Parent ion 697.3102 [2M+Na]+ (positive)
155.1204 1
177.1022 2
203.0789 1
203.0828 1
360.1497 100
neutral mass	337.1602
formula	C17H21F2N3O2
smiles	O=C(NCCc1cc(F)ccc1F)NCC1CC(=O)N(C2CC2)C1
instrument	Bruker timsTOF Pro 2
collision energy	60 eV
ccs	248.7
